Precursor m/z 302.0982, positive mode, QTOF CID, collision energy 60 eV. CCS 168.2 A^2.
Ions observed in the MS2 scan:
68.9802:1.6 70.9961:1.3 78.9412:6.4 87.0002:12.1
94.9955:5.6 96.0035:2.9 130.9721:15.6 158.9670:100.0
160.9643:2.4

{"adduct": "[M+H]+", "formula": "C14H20ClNO2S", "smiles": "CCCC1(O)CCN(C(=O)c2scc(C)c2Cl)CC1"}
